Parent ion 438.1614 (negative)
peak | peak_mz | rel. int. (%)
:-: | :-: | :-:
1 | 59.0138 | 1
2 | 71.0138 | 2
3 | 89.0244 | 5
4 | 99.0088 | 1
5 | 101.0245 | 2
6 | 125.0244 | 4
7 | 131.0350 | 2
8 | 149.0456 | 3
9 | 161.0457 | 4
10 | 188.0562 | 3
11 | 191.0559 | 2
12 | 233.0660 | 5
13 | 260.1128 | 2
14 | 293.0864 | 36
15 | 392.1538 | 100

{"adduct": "[M+HCOO]-", "formula": "C16H27NO10", "class": "Organic oxygen compounds > Organooxygen compounds > Carbohydrates and carbohydrate conjugates", "groups": "alcohol, nitrile, glycoside", "smiles": "CC(C)C(C#N)OC1OC(COC2OCC(O)(CO)C2O)C(O)C(O)C1O", "instrument": "Orbitrap ID-X", "collision_energy": "NCE 20%"}
